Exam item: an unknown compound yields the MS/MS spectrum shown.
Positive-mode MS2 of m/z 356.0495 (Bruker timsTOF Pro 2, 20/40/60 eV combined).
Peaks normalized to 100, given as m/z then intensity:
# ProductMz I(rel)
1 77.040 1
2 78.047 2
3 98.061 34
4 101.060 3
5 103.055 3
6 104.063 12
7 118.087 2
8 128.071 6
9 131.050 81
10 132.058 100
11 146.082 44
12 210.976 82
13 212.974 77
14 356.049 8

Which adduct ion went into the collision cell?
[M+H]+
What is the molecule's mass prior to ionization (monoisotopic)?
355.0419
Write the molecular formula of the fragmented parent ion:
C15H19BrNO4+
What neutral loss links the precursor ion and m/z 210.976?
C6H11NO3
Formula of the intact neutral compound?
C15H18BrNO4
Rings/DBs:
7
In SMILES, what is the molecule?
O=C(NC1CCOc2c(Br)cccc21)C1(O)CCOCC1
Compound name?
N-(8-bromo-3,4-dihydro-2H-1-benzopyran-4-yl)-4-hydroxyoxane-4-carboxamide
